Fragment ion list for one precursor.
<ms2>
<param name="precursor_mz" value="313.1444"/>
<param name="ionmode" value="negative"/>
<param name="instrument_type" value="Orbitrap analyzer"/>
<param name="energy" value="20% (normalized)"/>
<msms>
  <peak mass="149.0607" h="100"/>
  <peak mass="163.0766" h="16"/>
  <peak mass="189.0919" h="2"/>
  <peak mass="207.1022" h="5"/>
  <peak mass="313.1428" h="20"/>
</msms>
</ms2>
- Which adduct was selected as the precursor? [M-H]-
- Determine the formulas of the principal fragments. 207.1022 C12H15O3-, 163.0766 C10H11O2-, 149.0607 C9H9O2-
- Composition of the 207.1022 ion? C12H15O3-
- Anyone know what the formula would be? C19H22O4
- Compound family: Phenylpropanoids and polyketides > Diarylheptanoids > Linear diarylheptanoids
- What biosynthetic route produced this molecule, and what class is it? Shikimates and Phenylpropanoids; Diarylheptanoids; Linear diarylheptanoids
- Which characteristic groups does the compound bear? ketone, phenol, alcohol, benzene ring
- Which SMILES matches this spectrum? C(Cc1ccc(O)cc1)C(O)CC(=O)CCc1ccc(O)cc1
- Compound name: Platyphyllonol
- Most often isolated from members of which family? Betulaceae
